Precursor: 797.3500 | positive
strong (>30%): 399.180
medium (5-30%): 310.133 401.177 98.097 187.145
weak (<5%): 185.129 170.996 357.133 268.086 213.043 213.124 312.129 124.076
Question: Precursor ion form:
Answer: [2M+H]+
Question: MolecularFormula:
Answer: C18H27ClN4O4
Question: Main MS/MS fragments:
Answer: 187.145 C9H19N2O2+, 185.129 C9H17N2O2+, 170.996 C6H4ClN2O2+, 98.097 C6H12N+
Question: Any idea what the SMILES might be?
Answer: CC(C)Oc1ncc(Cl)cc1NC(=O)N1CCCC(N(C)CC(=O)O)CC1
Question: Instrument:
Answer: Bruker timsTOF Pro 2
Question: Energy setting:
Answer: stepped 20/40/60 eV
Question: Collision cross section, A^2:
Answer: 258.2
